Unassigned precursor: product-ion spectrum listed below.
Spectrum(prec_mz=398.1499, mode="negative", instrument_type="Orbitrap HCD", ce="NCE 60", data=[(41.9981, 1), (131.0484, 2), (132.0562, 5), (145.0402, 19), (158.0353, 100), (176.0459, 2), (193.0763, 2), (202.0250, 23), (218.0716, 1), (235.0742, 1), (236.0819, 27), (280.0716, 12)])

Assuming [M-H]-, subtracting the adduct gives 398.1499 + 1.0073 = 399.1572 Da for the neutral.
5 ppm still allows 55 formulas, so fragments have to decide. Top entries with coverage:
C18H22N7O2P -0.2 ppm, 82%
C14H19F2N9O3 -1.8 ppm, 86%
C24H21N3O3 -2.8 ppm, 100%
C16H23ClFN7O2 -3.5 ppm, 85%
Assigned: C24H21N3O3; ppm error -2.8; rings + double bonds 16.
Peak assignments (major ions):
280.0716 C15H10N3O3-, loss of C9H10
236.0819 C14H10N3O-, loss of C10H10O2
202.0250 C9H4N3O3-, loss of C15H16
158.0353 C8H4N3O-, loss of C16H16O2
145.0402 C8H5N2O-, loss of C16H15NO2
132.0562 C7H6N3-, loss of C17H14O3
Note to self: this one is O=C(O)c1ccc2c(c1)nc(NC(=O)c1ccccc1)n2CCCc1ccccc1, C24H21N3O3.
